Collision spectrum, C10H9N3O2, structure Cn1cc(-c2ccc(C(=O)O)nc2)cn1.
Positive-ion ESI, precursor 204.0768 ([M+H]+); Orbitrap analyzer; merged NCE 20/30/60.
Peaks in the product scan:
63.0228 (9, C5H3+), 90.0336 (19, C6H4N+), 95.0490 (9), 104.0493 (19), 105.0446 (4), 108.0442 (4, C6H6NO+), 118.0524 (4), 131.0602 (14), 143.0478 (7, C8H5N3+), 158.0711 (46, C9H8N3+), 176.0819 (100, C9H10N3O+), 204.0771 (65, C10H10N3O2+)
